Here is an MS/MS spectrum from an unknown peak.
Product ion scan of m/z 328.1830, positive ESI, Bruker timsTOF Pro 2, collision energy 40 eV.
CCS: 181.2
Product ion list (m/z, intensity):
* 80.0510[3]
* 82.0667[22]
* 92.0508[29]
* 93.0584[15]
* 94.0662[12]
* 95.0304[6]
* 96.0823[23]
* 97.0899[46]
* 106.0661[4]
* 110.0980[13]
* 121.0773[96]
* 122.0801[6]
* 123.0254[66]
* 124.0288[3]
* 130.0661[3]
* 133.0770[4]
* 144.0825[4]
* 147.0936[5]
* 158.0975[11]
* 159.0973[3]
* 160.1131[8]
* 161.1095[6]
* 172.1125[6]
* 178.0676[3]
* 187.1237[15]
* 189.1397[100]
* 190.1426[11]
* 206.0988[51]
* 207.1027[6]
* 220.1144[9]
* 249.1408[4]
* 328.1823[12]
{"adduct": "[M+H]+", "neutral_mass": "327.1747", "precursor_ion": "C19H23FN3O+", "fragments": "220.1144 C13H15FNO+, 206.0988 C12H13FNO+, 123.0254 C7H4FO+, 110.0980 C7H12N+, 97.0899 C6H11N+, 96.0823 C6H10N+, 95.0304 C6H4F+, 82.0667 C5H8N+", "formula": "C19H22FN3O", "rdbe": "10", "groups": "amide; tertiary amine; benzene ring; pyridine; piperidine; aryl fluoride", "smiles": "CC1CN(Cc2ccccn2)CCC1NC(=O)c1cccc(F)c1"}
